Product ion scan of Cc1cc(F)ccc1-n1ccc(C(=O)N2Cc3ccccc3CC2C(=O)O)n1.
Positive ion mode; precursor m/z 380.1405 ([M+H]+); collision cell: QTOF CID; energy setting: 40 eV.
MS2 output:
| peak_mz | Relative |
| :--- | :--- |
| 132.081 | 7 |
| 148.057 | 3 |
| 160.044 | 6 |
| 203.062 | 100 |
